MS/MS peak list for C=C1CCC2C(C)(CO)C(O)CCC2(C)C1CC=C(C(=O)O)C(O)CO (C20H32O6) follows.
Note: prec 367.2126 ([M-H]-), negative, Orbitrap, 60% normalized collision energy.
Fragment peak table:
[57.034,174]; [68.998,96]; [69.034,999]; [157.102,183]; [235.169,149]
